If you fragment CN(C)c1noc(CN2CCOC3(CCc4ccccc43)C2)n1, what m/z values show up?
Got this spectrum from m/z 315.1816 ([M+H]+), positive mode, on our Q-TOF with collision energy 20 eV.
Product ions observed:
74.0598:4[C3H8NO+] 129.0704:15[C10H9+] 141.1139:3[C6H13N4+] 169.1089:5[C7H13N4O+] 186.1119:4[C7H14N4O2+] 187.1193:6[C7H15N4O2+] 188.1072:3[C12H14NO+] 189.1156:20 202.1232:100[C13H16NO+] 230.1172:2 315.1817:14[C17H23N4O2+]
